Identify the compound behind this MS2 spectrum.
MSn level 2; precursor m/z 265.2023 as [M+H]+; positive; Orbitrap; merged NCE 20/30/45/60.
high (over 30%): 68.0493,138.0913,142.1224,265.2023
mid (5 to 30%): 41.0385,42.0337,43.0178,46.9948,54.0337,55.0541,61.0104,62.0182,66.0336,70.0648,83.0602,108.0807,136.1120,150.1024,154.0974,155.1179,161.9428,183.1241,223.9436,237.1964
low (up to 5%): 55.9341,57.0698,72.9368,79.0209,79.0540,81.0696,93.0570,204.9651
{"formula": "C14H24N4O", "groups": "secondary amine", "smiles": "CC1(Cn2cc(CNC3CCCCC3)nn2)COC1"}
